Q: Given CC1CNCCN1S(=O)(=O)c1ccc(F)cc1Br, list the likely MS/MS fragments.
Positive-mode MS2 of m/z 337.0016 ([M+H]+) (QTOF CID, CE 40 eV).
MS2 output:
85.077 (int. 100) "C4H9N2+", 236.902 (int. 15) "C6H3BrFO2S+", 188.936 (int. 11), 172.940 (int. 9) "C6H3BrF+", 99.093 (int. 7) "C5H11N2+", 200.947 (int. 6), 279.945 (int. 2) "C8H8BrFNO2S+", 100.100 (int. 2) "C5H12N2+"
CCS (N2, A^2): 160.3
